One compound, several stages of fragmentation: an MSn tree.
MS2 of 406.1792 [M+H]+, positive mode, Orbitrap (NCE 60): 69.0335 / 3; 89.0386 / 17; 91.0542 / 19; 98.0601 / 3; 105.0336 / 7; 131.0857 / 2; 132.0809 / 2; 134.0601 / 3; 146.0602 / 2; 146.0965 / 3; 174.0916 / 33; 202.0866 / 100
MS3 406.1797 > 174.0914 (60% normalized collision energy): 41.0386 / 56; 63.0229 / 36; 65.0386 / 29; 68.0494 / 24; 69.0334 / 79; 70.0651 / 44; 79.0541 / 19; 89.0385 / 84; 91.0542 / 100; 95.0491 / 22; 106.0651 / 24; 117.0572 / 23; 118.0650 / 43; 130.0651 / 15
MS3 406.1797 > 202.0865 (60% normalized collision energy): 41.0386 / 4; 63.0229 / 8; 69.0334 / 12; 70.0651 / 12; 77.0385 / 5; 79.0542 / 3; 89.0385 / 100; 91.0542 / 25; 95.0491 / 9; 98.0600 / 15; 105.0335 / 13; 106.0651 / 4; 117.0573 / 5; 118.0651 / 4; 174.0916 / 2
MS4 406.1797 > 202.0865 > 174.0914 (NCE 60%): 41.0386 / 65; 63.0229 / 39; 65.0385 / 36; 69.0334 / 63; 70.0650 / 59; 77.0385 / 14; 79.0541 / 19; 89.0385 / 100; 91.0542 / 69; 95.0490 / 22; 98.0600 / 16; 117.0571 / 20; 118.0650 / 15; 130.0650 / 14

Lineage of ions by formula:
C20H28N3O4S+ -(C9H16N2O3S)-> C11H12NO+
C20H28N3O4S+ -(C8H16N2O2S)-> C12H12NO2+ -(CO)-> C11H12NO+
Deduce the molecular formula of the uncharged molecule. C20H27N3O4S
Which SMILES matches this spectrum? O=C1CCCN1Cc1ccc(C(=O)N2CCCC(N3CCCS3(=O)=O)C2)cc1
